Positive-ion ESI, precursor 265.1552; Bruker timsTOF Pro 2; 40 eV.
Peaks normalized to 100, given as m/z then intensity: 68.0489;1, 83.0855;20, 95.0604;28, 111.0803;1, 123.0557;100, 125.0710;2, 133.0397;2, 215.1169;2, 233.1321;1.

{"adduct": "[M+H]+", "neutral_mass": "264.1474", "formula": "C14H20N2O3", "groups": "ester, amide, methoxy", "smiles": "COC(=O)c1[nH]c(C)cc1NC(=O)CC1CCCC1"}
